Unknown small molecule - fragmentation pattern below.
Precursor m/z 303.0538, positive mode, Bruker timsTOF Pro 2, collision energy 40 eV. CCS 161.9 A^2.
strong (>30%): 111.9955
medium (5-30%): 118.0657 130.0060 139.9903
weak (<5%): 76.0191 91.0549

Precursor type [M+H]+; M(neutral) = 303.0538 - 1.0073 = 302.0465 Da.
67 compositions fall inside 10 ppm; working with C15H11ClN2O3 (+2.3 ppm; RDBE 11).
Main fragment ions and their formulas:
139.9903 C6H3ClNO+, loss of C9H9NO2
118.0657 C8H8N+, loss of C7H4ClNO3
111.9955 C5H3ClN+, loss of C10H9NO3
76.0191 C5H2N+, loss of C10H10ClNO3
Each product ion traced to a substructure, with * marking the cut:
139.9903 *C(=O)c1ccc(Cl)cn1
118.0657 *C1CN(*)c2ccccc21
111.9955 *c1ccc(Cl)cn1
76.0191 *c1ccc(*)nc1
Final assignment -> 1-(5-chloropyridine-2-carbonyl)-2,3-dihydro-1H-indole-3-carboxylic acid, C15H11ClN2O3, c1(Cl)ccc(C(=O)N2CC(C(=O)O)c3ccccc32)nc1
